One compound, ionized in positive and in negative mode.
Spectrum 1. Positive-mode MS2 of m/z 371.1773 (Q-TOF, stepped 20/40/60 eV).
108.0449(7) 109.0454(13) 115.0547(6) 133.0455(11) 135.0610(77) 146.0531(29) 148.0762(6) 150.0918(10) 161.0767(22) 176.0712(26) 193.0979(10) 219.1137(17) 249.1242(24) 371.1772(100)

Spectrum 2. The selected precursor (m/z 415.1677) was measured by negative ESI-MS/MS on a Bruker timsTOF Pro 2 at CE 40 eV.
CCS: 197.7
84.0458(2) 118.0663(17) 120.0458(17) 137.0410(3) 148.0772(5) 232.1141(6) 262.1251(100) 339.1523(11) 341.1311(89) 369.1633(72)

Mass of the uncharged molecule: 370.1700 from 371.1773 as [M+H]+, 370.1695 from 415.1677 as [M+HCOO]-.
Formula	C21H23FN2O3
Fragments	from the [M+HCOO]- precursor, 369.1633 C21H22FN2O3-, 341.1311 C19H18FN2O3-, 262.1251 C15H17FNO2-, 120.0458 C7H6NO-, 118.0663 C8H8N-
Smiles	O=C(NC1CCOC(c2ccc(F)cc2)C1)C1CCOC1c1cccnc1
